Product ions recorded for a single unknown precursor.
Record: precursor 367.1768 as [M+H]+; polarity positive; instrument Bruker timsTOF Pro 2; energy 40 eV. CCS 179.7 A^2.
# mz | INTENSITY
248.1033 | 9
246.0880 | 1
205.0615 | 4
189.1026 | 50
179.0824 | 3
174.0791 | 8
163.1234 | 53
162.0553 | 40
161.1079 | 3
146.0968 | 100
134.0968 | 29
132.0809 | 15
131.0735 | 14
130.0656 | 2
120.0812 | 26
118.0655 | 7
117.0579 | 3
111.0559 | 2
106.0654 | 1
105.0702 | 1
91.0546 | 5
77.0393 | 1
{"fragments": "189.1026 C11H13N2O+, 163.1234 C10H15N2+, 146.0968 C10H12N+", "diagnostic_ions": "91.0546 = benzyl/tropylium", "formula": "C20H22N4O3", "groups": "aniline nitrogen, urea, benzene ring", "smiles": "CN1CCN(C(=O)NCCn2c(=O)oc3ccccc32)Cc2ccccc21"}
